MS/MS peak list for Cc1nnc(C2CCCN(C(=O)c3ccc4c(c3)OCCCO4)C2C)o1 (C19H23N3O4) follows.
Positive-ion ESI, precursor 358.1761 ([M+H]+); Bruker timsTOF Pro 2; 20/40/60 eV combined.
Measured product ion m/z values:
strong (>30%): 177.056
medium (5-30%): 358.177 149.024
weak (<5%): 137.024 121.029 107.014
CCS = 187.5
